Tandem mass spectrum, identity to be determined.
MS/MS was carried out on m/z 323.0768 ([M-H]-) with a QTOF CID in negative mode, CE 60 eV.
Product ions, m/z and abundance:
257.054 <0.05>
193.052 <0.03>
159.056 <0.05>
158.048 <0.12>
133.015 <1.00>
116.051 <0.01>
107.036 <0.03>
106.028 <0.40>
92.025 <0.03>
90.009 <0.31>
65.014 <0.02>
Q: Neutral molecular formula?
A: C14H11F3N4O2
Q: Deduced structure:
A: N#Cc1cnn(C(=O)c2ccc(COCC(F)(F)F)cc2)c1N
Q: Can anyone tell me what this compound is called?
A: 5-amino-1-{4-[(2,2,2-trifluoroethoxy)methyl]benzoyl}-1H-pyrazole-4-carbonitrile
